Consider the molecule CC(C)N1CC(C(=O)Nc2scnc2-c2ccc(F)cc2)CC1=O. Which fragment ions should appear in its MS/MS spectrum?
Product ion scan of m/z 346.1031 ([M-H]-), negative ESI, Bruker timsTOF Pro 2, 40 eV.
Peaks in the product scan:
strong (over 30%):
159.036 192.017 193.024 346.104
medium (5 to 30%):
140.071 165.005 166.013 304.057
weak (up to 5%):
112.076 186.060 274.022 275.030
CCS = 182.5
